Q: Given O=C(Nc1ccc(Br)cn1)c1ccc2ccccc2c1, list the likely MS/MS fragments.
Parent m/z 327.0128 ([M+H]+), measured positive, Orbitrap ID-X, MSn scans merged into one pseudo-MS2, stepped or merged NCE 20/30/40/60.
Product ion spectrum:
strong (>30%): 127.0541 [C10H7+] 145.0646 155.0490 [C11H7O+] 155.0602 173.9548 309.0020 [C16H10BrN2+] 327.0124 [C16H12BrN2O+]
medium (5-30%): 51.0229 75.0228 76.0180 [C5H2N+] 77.0384 [C6H5+] 95.0490 115.0541 117.0697 126.0462 [C10H6+] 155.9441 [C5H3BrN+]
